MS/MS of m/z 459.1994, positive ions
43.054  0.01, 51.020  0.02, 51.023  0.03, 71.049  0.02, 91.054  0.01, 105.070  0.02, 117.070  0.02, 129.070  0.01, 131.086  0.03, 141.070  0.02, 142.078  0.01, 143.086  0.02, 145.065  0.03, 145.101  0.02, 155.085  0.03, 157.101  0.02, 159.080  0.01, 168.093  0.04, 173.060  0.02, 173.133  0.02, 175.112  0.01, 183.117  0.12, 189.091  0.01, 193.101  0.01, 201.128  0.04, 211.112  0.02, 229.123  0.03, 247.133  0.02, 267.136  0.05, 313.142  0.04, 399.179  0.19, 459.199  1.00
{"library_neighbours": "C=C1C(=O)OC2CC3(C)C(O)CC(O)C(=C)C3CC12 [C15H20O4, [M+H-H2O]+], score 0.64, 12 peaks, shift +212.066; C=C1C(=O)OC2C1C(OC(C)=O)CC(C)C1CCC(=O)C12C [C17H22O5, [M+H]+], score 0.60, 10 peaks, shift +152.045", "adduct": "[M+Na]+", "neutral_mass": "436.2097", "formula": "C23H32O8", "precursor_ion": "C23H32NaO8+", "np_class": "Terpenoids > Sesquiterpenoids > Germacrane sesquiterpenoids", "groups": "ester; lactone", "smiles": "C=C1C(=O)OC2CC(COC(=O)C(C)C)=C(C(C)CCCOC(C)=O)C(OC(C)=O)C12", "reported_from": "Eriophyllum lanatum", "instrument": "Orbitrap ID-X", "collision_energy": "merged NCE 20/45/60"}
